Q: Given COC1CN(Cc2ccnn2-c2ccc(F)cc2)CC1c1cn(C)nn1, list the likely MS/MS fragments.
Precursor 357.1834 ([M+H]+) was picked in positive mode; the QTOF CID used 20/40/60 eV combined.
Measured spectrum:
# High
148.056	175.067 [C10H8FN2+]	357.183 [C18H22FN6O+]
# Mid
101.039	121.046	128.050	135.048	174.059 [C10H7FN2+]	181.109 [C8H13N4O+]
# Low
146.041 [C9H5FN+]	155.061	177.083 [C10H10FN2+]
